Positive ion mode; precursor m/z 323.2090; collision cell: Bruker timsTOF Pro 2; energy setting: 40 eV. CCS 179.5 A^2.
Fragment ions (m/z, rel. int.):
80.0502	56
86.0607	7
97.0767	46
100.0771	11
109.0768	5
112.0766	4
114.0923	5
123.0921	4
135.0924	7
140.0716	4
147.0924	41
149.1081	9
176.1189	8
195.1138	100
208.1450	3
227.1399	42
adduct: [M+H]+
neutral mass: 322.2005
precursor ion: C16H27N4O3+
formula: C16H26N4O3
rdbe: 6
smiles: COC1CC(c2nc(C)c(C)[nH]2)N(CC(=O)N2CCOCC2)C1
